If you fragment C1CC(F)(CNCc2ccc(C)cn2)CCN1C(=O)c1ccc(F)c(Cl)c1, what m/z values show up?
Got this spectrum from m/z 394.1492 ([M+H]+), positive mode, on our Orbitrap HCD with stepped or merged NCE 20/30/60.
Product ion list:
79.054 9 C6H7+
94.065 4 C6H8N+
95.049 3
106.065 9 C7H8N+
107.073 9 C7H9N+
123.092 6 C7H11N2+
124.076 47 C7H10NO+
135.092 6 C8H11N2+
156.985 100 C7H3ClFO+
201.139 3 C13H17N2+
224.064 3 C12H12ClFN+
238.043 8 C12H10ClFNO+
240.059 5 C12H12ClFNO+
252.059 13 C13H12ClFNO+
374.144 32 C20H22ClFN3O+
394.151 7 C20H23ClF2N3O+
